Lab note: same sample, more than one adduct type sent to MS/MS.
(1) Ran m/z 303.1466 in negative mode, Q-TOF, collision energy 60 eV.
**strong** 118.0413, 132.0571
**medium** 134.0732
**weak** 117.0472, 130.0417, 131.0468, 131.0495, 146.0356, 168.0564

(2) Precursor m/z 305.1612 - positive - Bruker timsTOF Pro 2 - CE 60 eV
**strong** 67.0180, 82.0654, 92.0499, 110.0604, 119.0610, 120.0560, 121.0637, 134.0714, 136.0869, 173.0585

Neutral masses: 304.1539 from 303.1466 as [M-H]-; 304.1539 from 305.1612 as [M+H]+.
Write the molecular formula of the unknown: C15H20N4O3. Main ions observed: from the [M+H]+ precursor, 136.0869 C7H10N3+; 119.0610 C7H7N2+; 110.0604 C6H8NO+; 92.0499 C6H6N+; 82.0654 C5H8N+. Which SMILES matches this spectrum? c1cnc(NC(=O)C2CC(=O)N(CCOC)C2)c(C2CC2)n1. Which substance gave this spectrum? N-(3-cyclopropylpyrazin-2-yl)-1-(2-methoxyethyl)-5-oxopyrrolidine-3-carboxamide.
